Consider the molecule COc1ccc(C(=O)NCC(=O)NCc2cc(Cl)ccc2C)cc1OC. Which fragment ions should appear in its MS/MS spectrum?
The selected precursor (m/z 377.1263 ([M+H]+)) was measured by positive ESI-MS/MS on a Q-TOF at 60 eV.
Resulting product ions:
strong (>30%): 77.0387 [C6H5+] 94.0418 122.0372 137.0603 [C8H9O2+] 165.0552 [C9H9O3+]
medium (5-30%): 66.0467 79.0544 [C6H7+] 81.0700 [C6H9+] 92.0260 107.0125 109.0653 [C7H9O+] 121.0290 [C7H5O2+]
weak (<5%): 65.0386 69.0336 79.0169 91.0552 [C7H7+] 107.0493 [C7H7O+]
